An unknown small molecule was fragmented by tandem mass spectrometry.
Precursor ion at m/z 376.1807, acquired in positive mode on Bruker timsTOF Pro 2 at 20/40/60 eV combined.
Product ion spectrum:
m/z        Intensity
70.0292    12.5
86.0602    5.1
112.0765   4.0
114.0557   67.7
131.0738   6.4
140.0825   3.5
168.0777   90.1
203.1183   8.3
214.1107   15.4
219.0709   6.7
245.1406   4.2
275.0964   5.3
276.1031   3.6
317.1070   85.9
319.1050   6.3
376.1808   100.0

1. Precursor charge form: [M+H]+
2. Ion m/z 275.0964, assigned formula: C13H15N4OS+
3. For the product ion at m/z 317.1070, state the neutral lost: C3H9N
4. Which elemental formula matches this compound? C18H25N5O2S
5. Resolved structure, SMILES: CCCNC(=O)CSc1nnc(N2CCOCC2)n1-c1ccc(C)cc1
